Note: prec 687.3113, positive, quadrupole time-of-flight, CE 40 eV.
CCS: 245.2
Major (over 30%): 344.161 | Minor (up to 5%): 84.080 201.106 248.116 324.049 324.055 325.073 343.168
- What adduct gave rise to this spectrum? [2M+H]+
- Formula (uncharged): C18H21N3O4
- Interpreted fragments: 344.161 C18H22N3O4+, 84.080 C5H10N+
- Report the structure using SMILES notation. O=C(O)C1CCCN1C(=O)C1CCN(c2nc3ccccc3o2)CC1
